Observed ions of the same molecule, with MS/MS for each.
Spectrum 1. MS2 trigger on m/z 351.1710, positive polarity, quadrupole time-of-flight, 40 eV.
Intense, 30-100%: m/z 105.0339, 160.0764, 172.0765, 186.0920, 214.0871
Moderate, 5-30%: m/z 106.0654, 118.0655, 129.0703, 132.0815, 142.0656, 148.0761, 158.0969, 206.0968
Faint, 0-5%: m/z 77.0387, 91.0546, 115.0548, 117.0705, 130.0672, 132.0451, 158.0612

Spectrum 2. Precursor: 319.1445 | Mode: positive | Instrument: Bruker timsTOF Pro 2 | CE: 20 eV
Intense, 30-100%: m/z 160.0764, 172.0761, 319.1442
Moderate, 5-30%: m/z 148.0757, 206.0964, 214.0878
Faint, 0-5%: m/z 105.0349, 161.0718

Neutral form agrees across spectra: 350.1637 from 351.1710 as [M+H]+, 350.1634 from 319.1445 as [M+H-CH3OH]+.
1. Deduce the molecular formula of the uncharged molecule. C21H22N2O3
2. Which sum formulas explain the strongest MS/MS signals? from the [M+H-CH3OH]+ precursor, 214.0878 C13H12NO2+, 172.0761 C11H10NO+, 160.0764 C10H10NO+, 148.0757 C9H10NO+
3. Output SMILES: c1(CCCC(=O)Nc2ccccc2COC)ncc(-c2ccccc2)o1
